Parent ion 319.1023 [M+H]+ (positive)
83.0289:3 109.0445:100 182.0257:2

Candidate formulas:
C15H15FN4OS (-0.1 ppm), C16H21Cl2FO (-1.0 ppm), C12H13F3N4O3 (+3.3 ppm); 34 CHNOPSFCl formulas within 5 ppm
Predicted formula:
C15H15FN4OS
Formula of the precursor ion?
C15H16FN4OS+
Which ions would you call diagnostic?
109.0445 = fluorobenzyl
Structure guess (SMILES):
CCCc1cc(=O)nc2[nH]nc(SCc3ccccc3F)n12
Instrument:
Orbitrap ID-X
Which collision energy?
NCE 60
